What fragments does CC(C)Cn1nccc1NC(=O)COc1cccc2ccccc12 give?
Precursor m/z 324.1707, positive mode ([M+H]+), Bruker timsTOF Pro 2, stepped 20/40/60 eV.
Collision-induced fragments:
dominant:
83.048,96.056 [C4H6N3+],324.172 [C19H22N3O2+]
intermediate:
110.035 [C4H4N3O+],124.051 [C5H6N3O+],125.059,127.055 [C10H7+],128.062 [C10H8+],129.070 [C10H9+],138.067 [C6H8N3O+],140.119 [C7H14N3+],144.057 [C8H6N3+],157.066 [C11H9O+],182.061 [C12H8NO+],185.061 [C12H9O2+],250.098 [C15H12N3O+],268.109 [C15H14N3O2+]
minor:
69.045 [C3H5N2+],115.055 [C9H7+],154.065 [C11H8N+]
CCS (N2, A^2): 172.9
